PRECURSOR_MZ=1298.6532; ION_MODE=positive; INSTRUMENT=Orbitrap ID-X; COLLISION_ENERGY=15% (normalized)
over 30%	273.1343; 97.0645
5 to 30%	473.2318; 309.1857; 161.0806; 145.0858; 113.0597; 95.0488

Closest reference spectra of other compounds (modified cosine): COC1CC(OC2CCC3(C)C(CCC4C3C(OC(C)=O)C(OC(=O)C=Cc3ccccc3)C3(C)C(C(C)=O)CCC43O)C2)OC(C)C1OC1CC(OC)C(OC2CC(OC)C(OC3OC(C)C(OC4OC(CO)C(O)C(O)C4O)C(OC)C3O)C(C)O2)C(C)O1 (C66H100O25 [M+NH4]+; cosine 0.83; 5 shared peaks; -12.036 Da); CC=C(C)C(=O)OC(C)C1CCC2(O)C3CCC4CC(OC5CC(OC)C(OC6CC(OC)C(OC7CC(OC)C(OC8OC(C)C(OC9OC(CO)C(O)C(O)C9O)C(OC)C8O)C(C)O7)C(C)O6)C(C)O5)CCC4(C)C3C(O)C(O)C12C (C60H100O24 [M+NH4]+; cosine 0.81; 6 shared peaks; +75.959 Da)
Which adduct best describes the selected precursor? [M+NH4]+
What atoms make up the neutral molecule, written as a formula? C64H96O26
Identify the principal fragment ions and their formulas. 473.2318 C30H33O5+, 95.0488 C6H7O+
From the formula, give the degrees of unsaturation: 17
Which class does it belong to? Steroids and steroid derivatives / Steroidal glycosides
What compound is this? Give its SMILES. C12(O)CCC(C(C)=O)C1(C)C(OC(=O)c1ccccc1)C(OC(C)=O)C1C3(C)CCC(OC4CC(OC)C(OC5CC(OC)C(OC6CC(OC)C(OC7OC(C)C(OC8OC(CO)C(O)C(O)C8O)C(OC)C7O)C(C)O6)C(C)O5)C(C)O4)CC3=CCC12O
What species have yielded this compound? Hoya carnosa
